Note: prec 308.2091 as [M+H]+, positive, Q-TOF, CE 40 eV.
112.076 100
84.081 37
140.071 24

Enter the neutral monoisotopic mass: 307.2008. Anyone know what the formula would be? C15H25N5O2. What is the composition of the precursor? C15H26N5O2+. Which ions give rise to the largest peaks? 140.071 C7H10NO2+, 112.076 C6H10NO+, 84.081 C5H10N+. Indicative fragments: 84.081 = tetrahydropyridinium (piperidine type). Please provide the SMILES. CN(C)C(CNC(=O)CN1CCCCC1=O)c1cnn(C)c1.
